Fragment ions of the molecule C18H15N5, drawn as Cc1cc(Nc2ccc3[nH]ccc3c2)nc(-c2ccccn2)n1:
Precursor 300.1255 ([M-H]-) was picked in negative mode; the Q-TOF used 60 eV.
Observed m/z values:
strong (>30%): 141.045 297.102 298.110 115.042
medium (5-30%): 154.053 181.065 130.052 283.087 106.041 284.094 185.083 153.058 196.087 179.047 131.060 166.065 221.081 194.072 114.034
Ion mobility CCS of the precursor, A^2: 183.4
